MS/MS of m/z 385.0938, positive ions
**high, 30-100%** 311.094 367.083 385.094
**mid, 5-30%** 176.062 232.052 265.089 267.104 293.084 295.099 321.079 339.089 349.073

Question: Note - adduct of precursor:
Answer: [M+H]+
Question: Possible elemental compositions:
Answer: C14H12N10O2S (0.0 ppm), C18H13FN4O5 (-1.2 ppm), C12H24Cl2F2N2O3S (+3.2 ppm); 91 CHNOPSFCl formulas within 5 ppm
Question: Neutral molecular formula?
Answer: C18H13FN4O5
Question: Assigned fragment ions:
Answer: 367.083 C18H12FN4O4+, 339.089 C17H12FN4O3+, 311.094 C16H12FN4O2+
Question: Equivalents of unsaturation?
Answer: 14
Question: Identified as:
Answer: 5-((4-(4-Carboxyanilino)-5-fluoropyrimidin-2-yl)amino)-2-hydroxybenzoic acid
Question: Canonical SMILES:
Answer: O=C(O)c1ccc(Nc2nc(Nc3ccc(O)c(C(=O)O)c3)ncc2F)cc1
Question: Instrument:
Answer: Orbitrap ID-X
Question: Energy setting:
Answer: NCE 20/30/60 merged
